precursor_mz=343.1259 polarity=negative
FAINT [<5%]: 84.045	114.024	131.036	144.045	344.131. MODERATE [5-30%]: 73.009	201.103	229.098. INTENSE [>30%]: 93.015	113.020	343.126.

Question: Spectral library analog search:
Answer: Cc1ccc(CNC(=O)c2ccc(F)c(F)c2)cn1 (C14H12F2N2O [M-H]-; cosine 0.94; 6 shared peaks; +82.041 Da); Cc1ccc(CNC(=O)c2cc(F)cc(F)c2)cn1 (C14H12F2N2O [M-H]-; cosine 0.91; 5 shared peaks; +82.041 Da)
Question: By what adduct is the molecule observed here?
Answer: [M-H]-
Question: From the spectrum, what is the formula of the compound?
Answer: C19H18F2N2O2
Question: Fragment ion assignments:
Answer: 229.098 C13H13N2O2-; 201.103 C12H13N2O-; 144.045 C9H6NO-; 113.020 C6H3F2-; 93.015 C6H2F-; 84.045 C4H6NO-; 73.009 C6H-
Question: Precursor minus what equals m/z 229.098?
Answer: C6H4F2
Question: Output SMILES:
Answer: C1CCC(=O)N1Cc1ccccc1CNC(=O)c1cccc(F)c1F
Question: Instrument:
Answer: Bruker timsTOF Pro 2
Question: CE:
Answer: stepped 20/40/60 eV
Question: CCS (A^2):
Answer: 179.4
